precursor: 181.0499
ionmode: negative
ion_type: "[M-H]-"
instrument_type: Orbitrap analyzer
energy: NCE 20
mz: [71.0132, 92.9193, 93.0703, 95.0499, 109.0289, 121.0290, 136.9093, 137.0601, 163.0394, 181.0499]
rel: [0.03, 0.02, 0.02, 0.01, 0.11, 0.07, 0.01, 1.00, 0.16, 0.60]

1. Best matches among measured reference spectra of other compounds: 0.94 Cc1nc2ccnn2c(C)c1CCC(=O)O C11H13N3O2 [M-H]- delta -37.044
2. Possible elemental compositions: C4H11ClN4O2 (+0.7 ppm), C10H11FS (+3.4 ppm), C9H10O4 (-4.0 ppm); 4 CHNOPSFCl formulas within 5 ppm
3. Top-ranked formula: C9H10O4
4. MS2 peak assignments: 163.0394 C9H7O3-; 137.0601 C8H9O2-; 121.0290 C7H5O2-; 109.0289 C6H5O2-
5. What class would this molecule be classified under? Phenylpropanoids and polyketides / Phenylpropanoic acids
6. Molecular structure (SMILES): C(=O)(O)CCc1ccc(O)cc1O
7. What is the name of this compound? 3-(2,4-Dihydroxyphenyl)propanoic acid
